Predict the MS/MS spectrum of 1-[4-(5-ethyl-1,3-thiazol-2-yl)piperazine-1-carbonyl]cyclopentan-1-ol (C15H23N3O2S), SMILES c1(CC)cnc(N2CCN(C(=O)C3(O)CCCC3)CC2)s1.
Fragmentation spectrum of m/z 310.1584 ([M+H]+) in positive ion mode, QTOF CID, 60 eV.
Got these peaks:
- high (> 30 %): 155.0644 [C7H11N2S+] 140.0408 [C6H8N2S+]
- mid (5–30 %): 128.0539 129.0503 [C5H9N2S+] 141.0484 [C6H9N2S+] 87.0267 139.0333 [C6H7N2S+] 85.0653 [C5H9O+] 198.1070 [C9H16N3S+] 95.0499 [C6H7O+] 153.0487 [C7H9N2S+] 113.0299 [C5H7NS+] 181.0794 [C9H13N2S+] 138.0254 [C6H6N2S+] 114.0369 [C5H8NS+] 86.0064 [C3H4NS+]
